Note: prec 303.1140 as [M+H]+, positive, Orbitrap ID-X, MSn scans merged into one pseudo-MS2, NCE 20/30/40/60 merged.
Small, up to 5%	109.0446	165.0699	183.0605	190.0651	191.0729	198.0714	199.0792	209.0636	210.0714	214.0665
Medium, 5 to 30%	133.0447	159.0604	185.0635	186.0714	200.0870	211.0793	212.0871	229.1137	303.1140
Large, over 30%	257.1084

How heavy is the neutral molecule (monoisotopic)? 302.1067. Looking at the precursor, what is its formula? C16H16FN2O3+. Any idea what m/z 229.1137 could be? C14H14FN2+. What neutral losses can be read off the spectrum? CH2O2 (formic acid (or H2O + CO)) to 257.1084. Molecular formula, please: C16H15FN2O3. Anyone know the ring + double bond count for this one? 10. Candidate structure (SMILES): O=C(NCCCc1cccc(F)c1)c1ccnc(C(=O)O)c1.
